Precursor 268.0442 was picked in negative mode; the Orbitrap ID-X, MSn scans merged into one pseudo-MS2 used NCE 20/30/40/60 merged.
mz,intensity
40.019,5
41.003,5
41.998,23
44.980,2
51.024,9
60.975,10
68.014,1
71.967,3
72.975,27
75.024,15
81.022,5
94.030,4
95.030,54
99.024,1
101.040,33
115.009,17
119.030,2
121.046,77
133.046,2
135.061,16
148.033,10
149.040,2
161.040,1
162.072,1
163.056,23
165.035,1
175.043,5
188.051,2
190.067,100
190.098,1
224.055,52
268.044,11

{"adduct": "[M-H]-", "formula": "C12H12FNO3S", "smiles": "c1(F)ccc(CC2SCC(C(=O)O)NC2=O)cc1"}
